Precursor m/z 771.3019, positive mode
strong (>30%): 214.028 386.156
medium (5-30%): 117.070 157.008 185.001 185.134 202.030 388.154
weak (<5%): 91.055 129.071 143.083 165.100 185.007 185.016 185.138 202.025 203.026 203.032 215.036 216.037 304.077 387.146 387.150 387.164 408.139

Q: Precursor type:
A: [2M+H]+
Q: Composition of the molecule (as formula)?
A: C20H23N3O3S
Q: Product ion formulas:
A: 214.028 C7H8N3O3S+, 185.134 C14H17+, 185.001 C6H5N2O3S+
Q: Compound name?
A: 6-{1-phenyl-2-azaspiro[3.5]nonane-2-carbonyl}pyridine-3-sulfonamide
Q: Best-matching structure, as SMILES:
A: NS(=O)(=O)c1ccc(C(=O)N2CC3(CCCCC3)C2c2ccccc2)nc1
Q: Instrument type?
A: Bruker timsTOF Pro 2
Q: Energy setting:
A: stepped 20/40/60 eV
Q: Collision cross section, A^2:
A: 278.1
